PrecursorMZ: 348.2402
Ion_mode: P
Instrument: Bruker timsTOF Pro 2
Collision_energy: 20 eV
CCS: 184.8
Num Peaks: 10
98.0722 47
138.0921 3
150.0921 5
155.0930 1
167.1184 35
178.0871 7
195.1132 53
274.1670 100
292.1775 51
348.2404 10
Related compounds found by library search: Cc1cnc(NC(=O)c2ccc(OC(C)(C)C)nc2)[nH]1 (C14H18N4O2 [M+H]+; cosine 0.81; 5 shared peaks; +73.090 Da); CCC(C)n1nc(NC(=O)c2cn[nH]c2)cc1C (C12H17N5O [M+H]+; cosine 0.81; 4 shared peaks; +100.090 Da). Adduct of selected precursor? [M+H]+. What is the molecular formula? C18H29N5O2. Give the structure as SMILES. Cc1cc(NC(=O)CNC2CCC(=O)NC23CCC3)n(C(C)(C)C)n1.
